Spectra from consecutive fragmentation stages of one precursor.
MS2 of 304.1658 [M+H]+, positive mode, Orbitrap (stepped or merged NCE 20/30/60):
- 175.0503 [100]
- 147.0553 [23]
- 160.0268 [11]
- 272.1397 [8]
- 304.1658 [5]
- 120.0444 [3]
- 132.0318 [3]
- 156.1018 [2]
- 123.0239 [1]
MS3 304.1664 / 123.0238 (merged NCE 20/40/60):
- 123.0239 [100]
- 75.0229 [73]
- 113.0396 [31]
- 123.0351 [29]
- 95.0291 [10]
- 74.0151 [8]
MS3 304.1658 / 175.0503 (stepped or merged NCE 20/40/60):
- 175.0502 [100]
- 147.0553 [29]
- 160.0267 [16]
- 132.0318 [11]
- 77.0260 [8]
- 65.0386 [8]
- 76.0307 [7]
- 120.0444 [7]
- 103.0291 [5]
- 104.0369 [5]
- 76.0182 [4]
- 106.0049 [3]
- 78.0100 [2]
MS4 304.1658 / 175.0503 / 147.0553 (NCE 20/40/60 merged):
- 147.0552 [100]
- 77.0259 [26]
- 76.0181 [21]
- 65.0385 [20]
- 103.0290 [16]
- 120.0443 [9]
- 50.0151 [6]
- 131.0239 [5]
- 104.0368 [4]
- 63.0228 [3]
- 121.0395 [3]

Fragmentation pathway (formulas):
C16H22N3O3+, minus C7H15NO gives C9H7N2O2+, minus CO gives C8H7N2O+
FORMULA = C16H21N3O3
SMILES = COc1ccc2c(C(=O)N3CCCC(C)(OC)C3)cnn2c1
